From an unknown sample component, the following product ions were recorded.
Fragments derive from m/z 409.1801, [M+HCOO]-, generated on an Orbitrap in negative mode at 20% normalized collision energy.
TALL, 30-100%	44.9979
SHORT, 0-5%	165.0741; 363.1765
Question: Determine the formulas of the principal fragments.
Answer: 44.9979 CHO2-
Question: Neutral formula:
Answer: C19H28N2O3S
Question: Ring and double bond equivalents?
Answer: 7
Question: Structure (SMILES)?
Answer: COC(=O)N1CCC(CNC(=O)Cc2ccc(SC(C)C)cc2)CC1
